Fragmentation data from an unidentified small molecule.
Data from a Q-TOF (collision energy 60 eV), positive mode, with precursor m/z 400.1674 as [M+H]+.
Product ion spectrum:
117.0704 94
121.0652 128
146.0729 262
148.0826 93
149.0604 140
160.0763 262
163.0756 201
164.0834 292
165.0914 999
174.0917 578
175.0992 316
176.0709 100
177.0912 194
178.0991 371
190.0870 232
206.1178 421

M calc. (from [M+H]+): 400.1674 - 1.0073 = 399.1601 Da
113 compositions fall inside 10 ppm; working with C21H22FN3O4 (+1.7 ppm; RDBE 12).
Observed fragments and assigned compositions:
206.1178 C12H16NO2+, loss of C9H7FN2O2
177.0912 C11H13O2+, loss of C10H10FN3O2
176.0709 C10H10NO2+, loss of C11H13FN2O2
175.0992 C11H13NO+, loss of C10H10FN2O3
174.0917 C11H12NO+, loss of C10H11FN2O3
165.0914 C10H13O2+, loss of C11H10FN3O2
163.0756 C10H11O2+, loss of C11H12FN3O2
121.0652 C8H9O+, loss of C13H14FN3O3; methoxybenzyl
117.0704 C9H9+, loss of C12H14FN3O4
Parts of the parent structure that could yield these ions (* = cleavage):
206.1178 *CN1CCc2cc(OC)c(OC)cc2C1
177.0912 *CCc1cc(OC)c(OC)cc1C*
Structure: COc1cc2c(cc1OC)CN(Cc1nc(COc3ccc(F)cc3)no1)CC2 (C21H22FN3O4).
